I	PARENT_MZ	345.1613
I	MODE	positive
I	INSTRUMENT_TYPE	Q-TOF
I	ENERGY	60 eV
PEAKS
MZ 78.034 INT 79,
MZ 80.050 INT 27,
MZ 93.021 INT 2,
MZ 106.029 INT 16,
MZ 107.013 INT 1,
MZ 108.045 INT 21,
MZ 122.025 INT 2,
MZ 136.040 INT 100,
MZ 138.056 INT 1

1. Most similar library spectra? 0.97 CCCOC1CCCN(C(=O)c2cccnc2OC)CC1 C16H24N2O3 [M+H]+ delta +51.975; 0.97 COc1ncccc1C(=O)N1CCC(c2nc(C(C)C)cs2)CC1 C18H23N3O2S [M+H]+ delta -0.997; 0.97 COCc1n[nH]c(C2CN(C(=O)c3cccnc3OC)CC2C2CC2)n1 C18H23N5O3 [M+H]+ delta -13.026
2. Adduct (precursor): [M+H]+
3. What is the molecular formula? C19H21FN2O3
4. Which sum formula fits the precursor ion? C19H22FN2O3+
5. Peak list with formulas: 136.040 C7H6NO2+; 80.050 C5H6N+; 78.034 C5H4N+
6. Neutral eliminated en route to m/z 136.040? C12H16FNO
7. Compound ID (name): 4-[(3-fluorophenyl)methyl]-1-(2-methoxypyridine-3-carbonyl)piperidin-4-ol
8. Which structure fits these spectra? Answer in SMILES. COc1ncccc1C(=O)N1CCC(O)(Cc2cccc(F)c2)CC1
